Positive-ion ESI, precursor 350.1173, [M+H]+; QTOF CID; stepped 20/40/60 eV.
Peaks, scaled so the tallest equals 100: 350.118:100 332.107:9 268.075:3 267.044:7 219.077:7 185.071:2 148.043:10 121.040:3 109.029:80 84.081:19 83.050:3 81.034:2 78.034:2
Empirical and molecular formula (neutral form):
C16H19N3O4S
Assigned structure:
Cc1ccoc1C(=O)Nc1ccc(S(=O)(=O)N2CCCCC2)cn1
Identify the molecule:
3-methyl-N-[5-(piperidine-1-sulfonyl)pyridin-2-yl]furan-2-carboxamide
